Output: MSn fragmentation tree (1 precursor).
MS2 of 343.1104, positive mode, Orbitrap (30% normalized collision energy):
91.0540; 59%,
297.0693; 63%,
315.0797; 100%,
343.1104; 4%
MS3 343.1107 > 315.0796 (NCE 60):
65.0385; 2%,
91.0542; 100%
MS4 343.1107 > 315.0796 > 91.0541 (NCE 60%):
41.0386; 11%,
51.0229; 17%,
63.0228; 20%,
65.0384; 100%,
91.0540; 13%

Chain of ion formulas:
C18H19N2O3S+ -(C2H4)-> C16H15N2O3S+ -(C9H8N2O3S)-> C7H7+
- What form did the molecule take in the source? [M+H]+
- Best-fit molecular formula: C18H18N2O3S
- In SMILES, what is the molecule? CCOC(=O)c1sc(C)c2c(=O)n(Cc3ccccc3)c(C)nc12
- Library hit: ethyl 3-benzyl-2,5-dimethyl-4-oxo-3,4-dihydrothieno[3,4-d]pyrimidine-7-carboxylate
